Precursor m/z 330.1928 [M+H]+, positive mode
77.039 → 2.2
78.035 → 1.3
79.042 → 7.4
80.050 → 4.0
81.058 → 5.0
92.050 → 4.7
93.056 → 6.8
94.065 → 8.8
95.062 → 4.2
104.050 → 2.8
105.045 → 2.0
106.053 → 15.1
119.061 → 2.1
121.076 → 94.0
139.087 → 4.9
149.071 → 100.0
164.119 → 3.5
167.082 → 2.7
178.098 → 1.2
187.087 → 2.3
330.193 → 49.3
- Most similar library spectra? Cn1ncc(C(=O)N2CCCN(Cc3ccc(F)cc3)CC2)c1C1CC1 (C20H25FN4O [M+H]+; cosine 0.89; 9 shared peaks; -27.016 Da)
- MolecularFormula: C17H23N5O2
- Peak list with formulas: 149.071 C8H9N2O+, 121.076 C7H9N2+, 106.053 C6H6N2+, 94.065 C6H8N+, 79.042 C5H5N+
- Which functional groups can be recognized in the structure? amide, alcohol, pyridine, pyrrolidine, pyrazole
- Structure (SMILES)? CN(C)c1ccc(C(=O)N2CC(CO)C(c3cnn(C)c3)C2)nc1
- MS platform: Bruker timsTOF Pro 2
- Which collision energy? stepped 20/40/60 eV
- Collision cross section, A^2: 184.8
